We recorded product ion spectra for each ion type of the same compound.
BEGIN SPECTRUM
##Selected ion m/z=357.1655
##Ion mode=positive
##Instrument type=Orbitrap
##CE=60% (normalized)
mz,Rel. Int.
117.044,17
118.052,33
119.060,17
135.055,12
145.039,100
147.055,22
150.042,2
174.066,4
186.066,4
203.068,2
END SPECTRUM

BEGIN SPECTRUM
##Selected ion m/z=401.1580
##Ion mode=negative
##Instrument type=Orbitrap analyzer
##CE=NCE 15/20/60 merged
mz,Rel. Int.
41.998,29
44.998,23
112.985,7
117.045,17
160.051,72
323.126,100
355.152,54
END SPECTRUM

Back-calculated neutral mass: 356.1582 from 357.1655 as [M+H]+; 356.1598 from 401.1580 as [M+HCOO]-.
Formula	C17H20N6O3
Fragments	from the [M+HCOO]- precursor, 355.152 C17H19N6O3-; 323.126 C16H15N6O2-; 160.051 C8H6N3O-; 117.045 C7H5N2-; 41.998 CNO-
Smiles	CCn1c(C2CC(OC)CN2C(=O)c2ccc3nccn3c2)n[nH]c1=O
